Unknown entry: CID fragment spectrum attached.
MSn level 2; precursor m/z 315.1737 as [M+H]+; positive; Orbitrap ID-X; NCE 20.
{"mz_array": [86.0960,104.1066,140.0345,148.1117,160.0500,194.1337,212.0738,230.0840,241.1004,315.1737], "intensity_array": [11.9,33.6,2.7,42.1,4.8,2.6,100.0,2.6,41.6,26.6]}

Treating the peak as [M+H]+ leaves a neutral of 315.1737 - 1.0073 = 314.1664 Da.
formula_candidates=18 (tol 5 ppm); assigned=C15H26N2O3S; error=0.0 ppm; rdbe=4
Main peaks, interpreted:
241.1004 C11H17N2O2S+, loss of C4H10O
212.0738 C10H14NO2S+, loss of C5H13NO
148.1117 C10H14N+, loss of C5H13NO3S
104.1066 C5H14NO+, loss of C10H13NO2S
86.0960 C5H12N+, loss of C10H15NO3S
We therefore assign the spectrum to CC(NCCC(C)(C)O)c1ccc(S(=O)(=O)N(C)C)cc1, a compound of formula C15H26N2O3S.
